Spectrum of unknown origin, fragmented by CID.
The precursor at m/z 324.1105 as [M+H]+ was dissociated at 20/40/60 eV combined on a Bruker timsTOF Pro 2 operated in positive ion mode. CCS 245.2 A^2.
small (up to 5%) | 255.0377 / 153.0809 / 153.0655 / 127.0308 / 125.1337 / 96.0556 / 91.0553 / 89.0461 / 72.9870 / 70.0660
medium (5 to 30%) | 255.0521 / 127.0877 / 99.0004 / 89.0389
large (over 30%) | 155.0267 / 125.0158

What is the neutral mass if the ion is [M+H]+? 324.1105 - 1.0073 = 323.1032 Da.
Taking C15H18ClN3O3 from the 55 candidates at 10 ppm (-1.4 ppm error, RDBE 8).
Diagnostic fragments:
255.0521 C11H12ClN2O3+, loss of C4H7N
155.0267 C8H8ClO+, loss of C7H11N3O2
127.0877 C6H11N2O+, loss of C9H8ClNO2
125.0158 C7H6Cl+, loss of C8H13N3O3; chlorobenzyl
89.0389 C7H5+, loss of C8H14ClN3O3
Interpreted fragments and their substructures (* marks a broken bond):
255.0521 *C(=O)CN(*)C(=O)NCc1cc(Cl)ccc1OC
155.0267 *Cc1cc(Cl)ccc1OC
127.0877 *N1CC(=O)N(C2CC2)C1
125.0158 *Cc1cc(Cl)ccc1*
The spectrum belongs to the C15H18ClN3O3 compound COc1ccc(Cl)cc1CNC(=O)N1CC(=O)N(C2CC2)C1.
Positional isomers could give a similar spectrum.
